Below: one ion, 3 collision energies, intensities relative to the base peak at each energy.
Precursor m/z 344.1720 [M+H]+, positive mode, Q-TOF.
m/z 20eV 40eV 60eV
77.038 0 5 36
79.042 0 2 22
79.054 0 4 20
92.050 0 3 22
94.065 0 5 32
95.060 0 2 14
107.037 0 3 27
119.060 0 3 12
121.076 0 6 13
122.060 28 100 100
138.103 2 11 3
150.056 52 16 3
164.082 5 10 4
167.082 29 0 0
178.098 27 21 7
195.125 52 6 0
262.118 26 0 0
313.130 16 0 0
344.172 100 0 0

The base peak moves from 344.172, C17H22N5O3+, at the lowest energy to 122.060, C7H8NO+, at the highest.
Q: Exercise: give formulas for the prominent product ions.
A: 313.130 C16H17N4O3+, 262.118 C13H16N3O3+, 195.125 C9H15N4O+, 178.098 C9H12N3O+, 167.082 C8H11N2O2+, 164.082 C8H10N3O+, 150.056 C8H8NO2+, 138.103 C7H12N3+
Q: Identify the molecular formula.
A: C17H21N5O3
Q: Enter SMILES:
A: COc1cccc(CC(=O)NC2CC(=O)N(C)C2c2ccnn2C)n1
Q: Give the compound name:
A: 2-(6-methoxypyridin-2-yl)-N-[(2R,3R)-1-methyl-2-(1-methyl-1H-pyrazol-5-yl)-5-oxopyrrolidin-3-yl]acetamide
